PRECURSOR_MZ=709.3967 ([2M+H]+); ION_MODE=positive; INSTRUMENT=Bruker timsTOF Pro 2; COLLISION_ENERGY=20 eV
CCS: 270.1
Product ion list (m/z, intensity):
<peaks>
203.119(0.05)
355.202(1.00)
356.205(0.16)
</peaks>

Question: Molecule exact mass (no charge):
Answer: 354.1943
Question: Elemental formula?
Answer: C21H26N2O3
Question: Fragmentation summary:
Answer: 355.202 C21H27N2O3+; 203.119 C12H15N2O+
Question: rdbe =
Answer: 10
Question: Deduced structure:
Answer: CCOc1ccc(CNC(=O)NC2Cc3ccccc3C2C)cc1OC
Question: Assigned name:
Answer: rac-1-[(4-ethoxy-3-methoxyphenyl)methyl]-3-[(1R,2S)-1-methyl-2,3-dihydro-1H-inden-2-yl]urea
